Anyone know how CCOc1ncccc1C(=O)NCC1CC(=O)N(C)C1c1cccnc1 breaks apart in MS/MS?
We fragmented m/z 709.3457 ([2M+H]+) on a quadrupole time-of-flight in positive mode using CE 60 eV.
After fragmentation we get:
150.056;1.00 [C8H8NO2+] 355.177;0.45 [C19H23N4O3+] 327.146;0.27 [C17H19N4O3+] 122.024;0.23 [C6H4NO2+] 177.103;0.19 [C10H13N2O+] 206.130;0.13 [C11H16N3O+] 309.135;0.09 [C17H17N4O2+] 189.102;0.08 [C11H13N2O+] 280.109;0.06 [C16H14N3O2+] 151.051;0.04 [C7H7N2O2+] 234.161;0.04 [C13H20N3O+]
